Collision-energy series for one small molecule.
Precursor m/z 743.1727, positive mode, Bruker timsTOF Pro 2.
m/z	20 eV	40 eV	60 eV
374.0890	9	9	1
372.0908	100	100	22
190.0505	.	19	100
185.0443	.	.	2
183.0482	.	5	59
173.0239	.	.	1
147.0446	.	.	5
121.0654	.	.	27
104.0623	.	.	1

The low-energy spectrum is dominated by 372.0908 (C19H18NO5S+), the high-energy spectrum by 190.0505 (C10H8NO3+).
- So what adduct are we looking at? [2M+H]+
- What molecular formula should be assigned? C19H17NO5S
- Elucidated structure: O=c1cc(C(=O)NC(C)c2ccc(S(C)(=O)=O)cc2)oc2ccccc12
